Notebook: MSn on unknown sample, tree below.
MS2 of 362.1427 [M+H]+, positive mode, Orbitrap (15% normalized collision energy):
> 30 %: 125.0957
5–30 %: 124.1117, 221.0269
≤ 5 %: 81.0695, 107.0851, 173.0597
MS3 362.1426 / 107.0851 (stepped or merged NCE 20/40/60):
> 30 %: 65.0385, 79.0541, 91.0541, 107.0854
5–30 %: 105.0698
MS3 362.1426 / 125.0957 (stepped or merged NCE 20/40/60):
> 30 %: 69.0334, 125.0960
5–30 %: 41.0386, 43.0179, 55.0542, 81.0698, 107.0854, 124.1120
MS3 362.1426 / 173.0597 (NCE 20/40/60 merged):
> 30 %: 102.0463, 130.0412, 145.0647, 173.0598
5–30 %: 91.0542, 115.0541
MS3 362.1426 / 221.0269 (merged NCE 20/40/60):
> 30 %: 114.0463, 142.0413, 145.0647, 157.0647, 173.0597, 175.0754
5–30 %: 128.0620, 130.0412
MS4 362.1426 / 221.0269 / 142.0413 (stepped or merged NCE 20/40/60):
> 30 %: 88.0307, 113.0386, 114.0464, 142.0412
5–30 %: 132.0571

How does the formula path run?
C19H24NO4S+, minus C11H13NO4S gives C8H11+
C19H24NO4S+, minus C11H11NO3S gives C8H13O+
C19H24NO4S+, minus C8H15NO gives C11H9O3S+, minus CH3O2S gives C10H6O+
{"formula": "C19H23NO4S", "smiles": "COc1ccc(S(=O)(=O)NC2(C)CCOC2C2CC2)c2ccccc12", "name": "N-(2-cyclopropyl-3-methyloxolan-3-yl)-4-methoxynaphthalene-1-sulfonamide"}
